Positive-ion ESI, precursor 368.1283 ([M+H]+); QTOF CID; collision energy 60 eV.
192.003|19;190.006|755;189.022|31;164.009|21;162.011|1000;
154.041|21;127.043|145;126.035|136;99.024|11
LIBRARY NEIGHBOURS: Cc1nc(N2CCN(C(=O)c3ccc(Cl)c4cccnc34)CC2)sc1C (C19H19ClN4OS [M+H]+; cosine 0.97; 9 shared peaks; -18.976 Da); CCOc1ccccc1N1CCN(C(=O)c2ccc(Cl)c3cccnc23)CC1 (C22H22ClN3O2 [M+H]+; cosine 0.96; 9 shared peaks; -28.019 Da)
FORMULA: C19H18ClN5O
FRAGMENTS: 190.006 C10H5ClNO+; 189.022 C10H6ClN2+; 162.011 C9H5ClN+; 127.043 C9H5N+; 126.035 C9H4N+
GROUPS: amide; benzene ring; pyridine; piperazine; pyrimidine; aryl chloride
SMILES: Cc1nccc(N2CCN(C(=O)c3ccc(Cl)c4cccnc34)CC2)n1
